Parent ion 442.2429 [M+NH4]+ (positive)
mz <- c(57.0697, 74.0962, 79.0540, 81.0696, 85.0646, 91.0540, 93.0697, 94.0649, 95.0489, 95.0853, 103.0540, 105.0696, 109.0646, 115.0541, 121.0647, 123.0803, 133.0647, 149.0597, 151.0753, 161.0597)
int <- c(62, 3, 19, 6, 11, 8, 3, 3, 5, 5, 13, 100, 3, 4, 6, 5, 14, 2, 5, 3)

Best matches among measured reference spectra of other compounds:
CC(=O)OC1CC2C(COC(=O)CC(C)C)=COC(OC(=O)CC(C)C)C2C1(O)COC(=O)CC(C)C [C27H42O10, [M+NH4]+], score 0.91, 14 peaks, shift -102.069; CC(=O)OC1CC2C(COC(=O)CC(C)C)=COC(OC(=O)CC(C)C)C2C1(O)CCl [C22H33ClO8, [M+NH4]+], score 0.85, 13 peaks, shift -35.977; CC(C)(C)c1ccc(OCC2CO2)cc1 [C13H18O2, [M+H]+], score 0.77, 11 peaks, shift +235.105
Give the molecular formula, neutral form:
C22H32O8
Assigned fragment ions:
133.0647 C9H9O+, 121.0647 C8H9O+, 105.0696 C8H9+, 91.0540 C7H7+, 85.0646 C5H9O+, 81.0696 C6H9+, 79.0540 C6H7+, 57.0697 C4H9+
Diagnostic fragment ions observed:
57.0697 = butyl cation
Based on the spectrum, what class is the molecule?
Prenol lipids / Monoterpenoids
Annotation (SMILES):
CC(=O)OC1CC2C(COC(=O)CC(C)C)=COC(OC(=O)CC(C)C)C2C12CO2
Record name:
Didrovaltrate
Biological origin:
Valeriana officinalis, Valeriana jatamansi, Valeriana edulis, Centranthus ruber and 19 more
Instrument:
Orbitrap ID-X
Energy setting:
NCE 60
